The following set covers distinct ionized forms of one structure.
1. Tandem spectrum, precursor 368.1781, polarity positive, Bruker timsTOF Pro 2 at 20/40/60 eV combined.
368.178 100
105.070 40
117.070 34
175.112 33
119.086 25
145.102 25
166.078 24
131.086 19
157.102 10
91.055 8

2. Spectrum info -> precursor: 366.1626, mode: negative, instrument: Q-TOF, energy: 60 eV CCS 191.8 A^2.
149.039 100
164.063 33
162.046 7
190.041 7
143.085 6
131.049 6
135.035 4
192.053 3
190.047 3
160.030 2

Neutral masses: 367.1708 from 368.1781 as [M+H]+; 367.1699 from 366.1626 as [M-H]-.
Q: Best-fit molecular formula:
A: C21H22FN3O2
Q: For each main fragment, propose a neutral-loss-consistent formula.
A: from the [M-H]- precursor, 164.063 C8H7FN3-, 162.046 C8H5FN3-, 143.085 C11H11-, 135.035 C7H4FN2-, 131.049 C9H7O-
Q: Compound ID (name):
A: N-(5-fluoro-1-methyl-1H-1,3-benzodiazol-2-yl)-4-(4-methylphenyl)oxane-4-carboxamide
Q: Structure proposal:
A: Cc1ccc(C2(C(=O)Nc3nc4cc(F)ccc4n3C)CCOCC2)cc1
